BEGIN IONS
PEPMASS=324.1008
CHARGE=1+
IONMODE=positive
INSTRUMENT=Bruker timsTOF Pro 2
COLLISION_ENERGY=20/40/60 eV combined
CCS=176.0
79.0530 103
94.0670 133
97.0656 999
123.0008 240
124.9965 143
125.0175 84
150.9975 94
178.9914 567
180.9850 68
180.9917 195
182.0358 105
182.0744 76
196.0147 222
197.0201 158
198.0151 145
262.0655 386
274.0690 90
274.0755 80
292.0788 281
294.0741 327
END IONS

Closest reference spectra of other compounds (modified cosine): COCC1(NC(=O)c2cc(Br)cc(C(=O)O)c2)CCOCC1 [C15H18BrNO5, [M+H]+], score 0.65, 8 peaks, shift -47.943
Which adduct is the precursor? [M+H]+
Formula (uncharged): C16H18ClNO4
Exercise: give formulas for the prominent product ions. 292.0788 C15H15ClNO3+, 262.0655 C14H13ClNO2+, 178.9914 C9H4ClO2+, 123.0008 C7H4Cl+, 97.0656 C6H9O+
Which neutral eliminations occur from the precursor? CH4O (methanol) to 292.0788
Informative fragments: 125.0175 = chlorobenzyl
Structural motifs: amide, methoxy, benzene ring, furan, aryl chloride
Structural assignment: COC1(CNC(=O)c2cc3cc(Cl)ccc3o2)CCOCC1
